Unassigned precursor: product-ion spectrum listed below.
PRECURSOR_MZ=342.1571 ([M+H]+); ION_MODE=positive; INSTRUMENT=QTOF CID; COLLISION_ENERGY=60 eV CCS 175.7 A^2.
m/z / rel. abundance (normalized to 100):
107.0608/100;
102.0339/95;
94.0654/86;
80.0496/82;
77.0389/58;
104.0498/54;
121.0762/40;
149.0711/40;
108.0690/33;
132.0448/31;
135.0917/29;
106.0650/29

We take [M+H]+, so the intact neutral weighs 342.1571 - 1.0073 = 341.1498 Da.
formula_candidates=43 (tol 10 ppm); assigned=C17H19N5O3; error=+3.0 ppm; rdbe=11
Observed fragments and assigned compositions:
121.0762 C7H9N2+, loss of C10H11N3O3
107.0608 C6H7N2+, loss of C11H13N3O3
104.0498 C7H6N+, loss of C10H14N4O3
102.0339 C7H4N+, loss of C10H16N4O3
94.0654 C6H8N+, loss of C11H12N4O3
80.0496 C5H6N+, loss of C12H14N4O3
77.0389 C6H5+, loss of C11H15N5O3; phenyl
Give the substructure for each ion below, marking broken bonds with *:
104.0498 *c1ccccc1C#N
102.0339 *c1ccccc1C#N
77.0389 *c1ccccc1*
The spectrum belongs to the C17H19N5O3 compound COC1CN(C(=O)COc2ccccc2C#N)CC1c1cn(C)nn1.
